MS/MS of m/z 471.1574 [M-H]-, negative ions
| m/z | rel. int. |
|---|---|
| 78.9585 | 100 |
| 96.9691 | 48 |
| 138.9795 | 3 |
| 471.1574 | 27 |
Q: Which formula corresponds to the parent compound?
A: C22H30FO8P
Q: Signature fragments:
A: 96.9691 = dihydrogen phosphate; 78.9585 = metaphosphate
Q: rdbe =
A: 8
Q: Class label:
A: Lipids and lipid-like molecules > Steroids and steroid derivatives > Pregnane steroids
Q: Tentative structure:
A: CC1CC2C3CCC4=CC(=O)C=CC4(C)C3(F)C(O)CC2(C)C1(O)C(=O)COP(=O)(O)O
Q: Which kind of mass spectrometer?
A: Orbitrap ID-X
Q: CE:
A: merged NCE 20/45/60
